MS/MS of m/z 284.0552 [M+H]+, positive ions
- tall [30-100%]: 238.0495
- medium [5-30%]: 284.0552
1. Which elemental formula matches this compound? C13H11F2NO2S
2. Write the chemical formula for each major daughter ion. 238.0495 C12H10F2NS+
3. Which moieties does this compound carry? carboxylic acid, benzene ring, thiazole, aryl fluoride
4. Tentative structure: CC(C)(C(=O)O)c1csc(-c2cc(F)ccc2F)n1
5. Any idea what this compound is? 2-[2-(2,5-difluorophenyl)-1,3-thiazol-4-yl]-2-methylpropanoic acid
6. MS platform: Orbitrap ID-X
7. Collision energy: NCE 20%
